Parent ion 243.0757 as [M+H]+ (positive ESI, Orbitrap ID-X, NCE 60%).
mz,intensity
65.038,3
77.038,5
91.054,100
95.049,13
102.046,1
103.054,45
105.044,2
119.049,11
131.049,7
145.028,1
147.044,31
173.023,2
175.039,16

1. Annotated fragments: 147.044 C9H7O2+; 103.054 C8H7+; 91.054 C7H7+
2. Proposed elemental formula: C13H10N2O3
3. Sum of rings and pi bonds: 10
4. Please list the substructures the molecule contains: carboxylic acid, benzene ring, furan, pyrazole
5. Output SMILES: O=C(O)c1oc2ccccc2c1Cn1cccn1
